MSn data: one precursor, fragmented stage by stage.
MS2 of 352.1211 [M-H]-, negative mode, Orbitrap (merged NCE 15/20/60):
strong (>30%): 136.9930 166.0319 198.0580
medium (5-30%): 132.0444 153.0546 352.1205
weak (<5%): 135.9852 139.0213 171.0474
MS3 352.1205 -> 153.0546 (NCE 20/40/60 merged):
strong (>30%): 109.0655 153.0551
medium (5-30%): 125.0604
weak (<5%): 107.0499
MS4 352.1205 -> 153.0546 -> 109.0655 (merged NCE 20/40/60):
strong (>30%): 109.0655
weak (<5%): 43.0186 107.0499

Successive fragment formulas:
C17H22NO5S- -(C9H13NO2S)-> C8H9O3- -(CO2)-> C7H9O-
FORMULA	C17H23NO5S
CLASS	Organoheterocyclic compounds > Thiophenes > Thiophene carboxylic acids and derivatives
SMILES	CCCc1cc(C(=O)OC)c(NC(=O)C2CCCCC2C(=O)O)s1
